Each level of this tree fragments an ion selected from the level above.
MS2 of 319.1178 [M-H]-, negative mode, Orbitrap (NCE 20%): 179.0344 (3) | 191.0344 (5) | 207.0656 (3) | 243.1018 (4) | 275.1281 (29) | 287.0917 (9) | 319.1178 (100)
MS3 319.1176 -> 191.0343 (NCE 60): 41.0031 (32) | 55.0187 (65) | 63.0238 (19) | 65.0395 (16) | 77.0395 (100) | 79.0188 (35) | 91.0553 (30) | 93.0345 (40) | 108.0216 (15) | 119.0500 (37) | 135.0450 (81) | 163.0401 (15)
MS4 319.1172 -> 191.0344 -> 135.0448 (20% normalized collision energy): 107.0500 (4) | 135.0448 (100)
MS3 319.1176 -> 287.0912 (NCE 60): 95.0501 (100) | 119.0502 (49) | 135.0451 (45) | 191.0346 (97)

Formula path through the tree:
C17H19O6- -(C7H12O2)-> C10H7O4- -(C2O2)-> C8H7O2-
C17H19O6- -(CH4O)-> C16H15O5-
FORMULA: C17H20O6
CLASS: Organoheterocyclic compounds > Isocoumarans > Isobenzofuranones
NP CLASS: Polyketides / Cyclic polyketides / Phthalide derivatives
SMILES: COc1c(C)c2c(c(O)c1CC=C(C)CCC(=O)O)C(=O)OC2
NAME: mycophenolic acid
